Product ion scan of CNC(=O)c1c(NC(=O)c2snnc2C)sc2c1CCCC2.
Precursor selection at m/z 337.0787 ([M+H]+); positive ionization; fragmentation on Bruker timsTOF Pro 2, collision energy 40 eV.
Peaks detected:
INTENSE, >30%: m/z 206.0274
MODERATE, 5-30%: m/z 180.0485	216.0486	217.0559	237.0702	250.0363	306.0372
FAINT, <5%: m/z 150.0374	178.0322	252.0521
